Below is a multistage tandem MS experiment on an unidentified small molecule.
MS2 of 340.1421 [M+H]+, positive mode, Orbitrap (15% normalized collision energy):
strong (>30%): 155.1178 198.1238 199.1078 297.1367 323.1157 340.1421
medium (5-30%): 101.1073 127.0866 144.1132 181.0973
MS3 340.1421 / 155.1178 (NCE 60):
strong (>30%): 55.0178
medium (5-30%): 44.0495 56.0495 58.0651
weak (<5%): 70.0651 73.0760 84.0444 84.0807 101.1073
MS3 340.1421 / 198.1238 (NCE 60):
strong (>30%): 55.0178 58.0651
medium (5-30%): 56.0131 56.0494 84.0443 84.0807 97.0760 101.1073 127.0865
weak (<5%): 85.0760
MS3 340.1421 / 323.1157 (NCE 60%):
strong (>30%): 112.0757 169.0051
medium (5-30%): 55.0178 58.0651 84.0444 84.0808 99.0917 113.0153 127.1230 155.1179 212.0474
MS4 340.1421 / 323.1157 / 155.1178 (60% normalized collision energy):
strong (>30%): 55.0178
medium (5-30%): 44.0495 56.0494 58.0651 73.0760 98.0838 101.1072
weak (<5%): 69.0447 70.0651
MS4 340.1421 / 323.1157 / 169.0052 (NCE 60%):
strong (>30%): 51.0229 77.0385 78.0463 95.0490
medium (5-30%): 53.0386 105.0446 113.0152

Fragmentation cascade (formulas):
C16H23ClN3O3+, minus C8H8ClNO2 gives C8H15N2O+
C16H23ClN3O3+, minus C7H7ClO gives C9H16N3O2+
C16H23ClN3O3+, minus H3N gives C16H20ClN2O3+, minus C8H5ClO2 gives C8H15N2O+
formula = C16H22ClN3O3
smiles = Cc1cc(Cl)ccc1OC(C)C(=O)N1CCCN(C(N)=O)CC1
